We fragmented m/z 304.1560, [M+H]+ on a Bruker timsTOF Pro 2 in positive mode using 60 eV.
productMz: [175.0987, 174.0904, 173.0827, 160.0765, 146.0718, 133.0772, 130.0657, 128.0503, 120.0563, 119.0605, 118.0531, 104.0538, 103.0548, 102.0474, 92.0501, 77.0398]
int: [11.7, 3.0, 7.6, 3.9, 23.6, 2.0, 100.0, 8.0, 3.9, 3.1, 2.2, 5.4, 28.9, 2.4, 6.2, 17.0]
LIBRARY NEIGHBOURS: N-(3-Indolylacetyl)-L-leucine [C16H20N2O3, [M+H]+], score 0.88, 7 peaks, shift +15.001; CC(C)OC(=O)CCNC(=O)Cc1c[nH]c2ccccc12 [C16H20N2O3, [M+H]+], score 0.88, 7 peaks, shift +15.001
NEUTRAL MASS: 303.1484
FORMULA: C18H17N5
FRAGMENTS: 146.0718 C8H8N3+; 130.0657 C9H8N+; 77.0398 C6H5+
SMILES: Cn1cnnc1-c1cccc(NCc2cccc3cc[nH]c23)c1
